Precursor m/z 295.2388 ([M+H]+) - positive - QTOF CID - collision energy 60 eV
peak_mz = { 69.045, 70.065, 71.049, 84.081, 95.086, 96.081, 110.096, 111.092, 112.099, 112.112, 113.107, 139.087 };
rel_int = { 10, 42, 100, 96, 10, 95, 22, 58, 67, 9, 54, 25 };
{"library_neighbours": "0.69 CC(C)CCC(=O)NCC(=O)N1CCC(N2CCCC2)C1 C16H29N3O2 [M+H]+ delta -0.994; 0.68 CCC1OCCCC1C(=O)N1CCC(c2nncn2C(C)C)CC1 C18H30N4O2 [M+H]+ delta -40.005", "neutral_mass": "294.2307", "formula": "C17H30N2O2", "smiles": "CC(C)C1CC(N2CCCC2)CN1C(=O)CC1CCCO1", "name": "2-(oxolan-2-yl)-1-[5'-(propan-2-yl)-[1,3'-bipyrrolidin]-1'-yl]ethan-1-one"}
